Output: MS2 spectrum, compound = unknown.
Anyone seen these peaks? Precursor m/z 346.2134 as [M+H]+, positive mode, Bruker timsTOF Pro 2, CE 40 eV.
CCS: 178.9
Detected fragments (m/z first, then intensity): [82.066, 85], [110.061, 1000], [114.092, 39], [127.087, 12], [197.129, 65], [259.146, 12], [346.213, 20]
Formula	C19H27N3O3
Groups	amide, lactam, tertiary amine, benzene ring, morpholine
Smiles	Cc1ccccc1CC(=O)NC1CC(=O)N(CCN2CCOCC2)C1
